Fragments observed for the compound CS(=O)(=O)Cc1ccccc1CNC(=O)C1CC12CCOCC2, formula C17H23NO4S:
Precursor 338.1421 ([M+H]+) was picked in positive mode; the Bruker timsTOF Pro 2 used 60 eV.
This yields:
77.0397 82
79.0550 6
81.0710 5
91.0549 100
93.0706 23
95.0494 3
119.0499 72
120.0813 5
